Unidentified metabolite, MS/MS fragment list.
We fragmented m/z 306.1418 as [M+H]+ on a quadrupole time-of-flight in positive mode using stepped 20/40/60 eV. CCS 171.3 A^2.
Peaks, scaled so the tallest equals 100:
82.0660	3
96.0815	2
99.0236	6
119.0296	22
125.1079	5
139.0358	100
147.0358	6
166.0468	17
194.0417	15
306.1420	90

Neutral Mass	305.1340
Precursor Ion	C16H18F2N3O+
Fragments	194.0417 C10H6F2NO+; 166.0468 C9H6F2N+; 125.1079 C7H13N2+
Formula	C16H17F2N3O
Rdbe	9
Smiles	Fc1ccc(-c2nc(CN3CC4CCC(C3)N4)co2)cc1F
